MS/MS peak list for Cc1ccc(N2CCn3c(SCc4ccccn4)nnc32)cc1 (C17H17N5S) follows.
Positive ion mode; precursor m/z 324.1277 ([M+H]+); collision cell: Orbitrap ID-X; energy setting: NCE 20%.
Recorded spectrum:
ms2:
- mz: 92.0493
  intensity: 2
- mz: 124.0213
  intensity: 4
- mz: 201.1134
  intensity: 32
- mz: 232.0779
  intensity: 17
- mz: 324.1276
  intensity: 100
